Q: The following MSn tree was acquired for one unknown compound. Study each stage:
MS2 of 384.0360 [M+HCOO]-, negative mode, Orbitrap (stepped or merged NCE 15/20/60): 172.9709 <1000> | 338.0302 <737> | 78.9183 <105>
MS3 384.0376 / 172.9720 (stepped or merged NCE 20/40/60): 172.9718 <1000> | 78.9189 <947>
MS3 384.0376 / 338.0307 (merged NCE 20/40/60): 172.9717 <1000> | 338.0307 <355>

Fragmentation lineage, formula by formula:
C15H16BrFN3O3-, minus C10H10FNO3 gives C5H6BrN2-
C15H16BrFN3O3-, minus CH2O2 gives C14H14BrFN3O-
formula	C14H15BrFN3O
smiles	c1cc(NC(=O)CCn2nc(C)c(Br)c2C)ccc1F
name	3-(4-bromo-3,5-dimethyl-1H-pyrazol-1-yl)-N-(4-fluorophenyl)propanamide
